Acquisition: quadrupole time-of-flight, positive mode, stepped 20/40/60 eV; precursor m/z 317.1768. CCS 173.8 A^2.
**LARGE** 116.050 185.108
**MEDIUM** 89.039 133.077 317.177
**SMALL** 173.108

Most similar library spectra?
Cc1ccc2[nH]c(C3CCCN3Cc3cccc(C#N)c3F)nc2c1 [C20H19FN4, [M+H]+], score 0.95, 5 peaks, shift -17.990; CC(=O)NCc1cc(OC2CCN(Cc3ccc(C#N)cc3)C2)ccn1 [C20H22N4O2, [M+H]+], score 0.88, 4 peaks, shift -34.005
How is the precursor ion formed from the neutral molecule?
[M+H]+
Which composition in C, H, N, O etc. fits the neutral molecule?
C20H20N4
What's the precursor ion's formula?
C20H21N4+
Assigned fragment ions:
185.108 C12H13N2+, 133.077 C8H9N2+, 116.050 C8H6N+, 89.039 C7H5+
Identify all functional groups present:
tertiary amine; nitrile; benzene ring; pyrrolidine; imidazole
What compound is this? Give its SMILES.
Cc1ccc2[nH]c(C3CCCN3Cc3ccc(C#N)cc3)nc2c1
